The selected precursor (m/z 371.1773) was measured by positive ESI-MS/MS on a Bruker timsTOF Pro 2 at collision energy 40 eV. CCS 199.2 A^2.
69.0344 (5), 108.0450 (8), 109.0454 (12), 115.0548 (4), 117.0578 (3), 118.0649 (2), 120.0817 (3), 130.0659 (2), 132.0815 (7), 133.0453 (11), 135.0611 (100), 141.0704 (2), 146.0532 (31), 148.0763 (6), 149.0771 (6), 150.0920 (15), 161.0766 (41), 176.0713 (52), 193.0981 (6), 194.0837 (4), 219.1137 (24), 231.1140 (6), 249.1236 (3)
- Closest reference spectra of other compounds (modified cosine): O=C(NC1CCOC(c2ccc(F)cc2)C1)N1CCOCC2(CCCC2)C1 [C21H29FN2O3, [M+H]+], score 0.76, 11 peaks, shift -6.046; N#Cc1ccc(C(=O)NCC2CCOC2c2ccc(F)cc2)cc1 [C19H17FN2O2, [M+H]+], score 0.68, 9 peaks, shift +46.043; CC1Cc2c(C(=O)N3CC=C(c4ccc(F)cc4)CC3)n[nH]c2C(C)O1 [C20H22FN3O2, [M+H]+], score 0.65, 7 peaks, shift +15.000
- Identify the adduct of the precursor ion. [M+H]+
- Exact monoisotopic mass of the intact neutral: 370.1693
- Which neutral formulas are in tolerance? C18H24F2N2O4 (-1.1 ppm), C21H23FN2O3 (+2.0 ppm), C20H28ClFO3 (-2.9 ppm); 75 CHNOPSFCl formulas within 10 ppm
- Elemental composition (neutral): C21H23FN2O3
- Formula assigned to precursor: C21H24FN2O3+
- Can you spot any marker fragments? 109.0454 = fluorobenzyl
- Annotation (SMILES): O=C(NC1CCOC(c2ccc(F)cc2)C1)C1CCOC1c1cccnc1
